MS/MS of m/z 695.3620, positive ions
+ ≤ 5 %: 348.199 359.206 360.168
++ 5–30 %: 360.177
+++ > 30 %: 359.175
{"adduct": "[2M+Na]+", "neutral_mass": "336.1849", "formula": "C18H25FN2O3", "precursor_ion": "C36H50F2N4NaO6+", "rdbe": "7", "instrument": "Bruker timsTOF Pro 2", "collision_energy": "stepped 20/40/60 eV", "ccs": "266.7"}
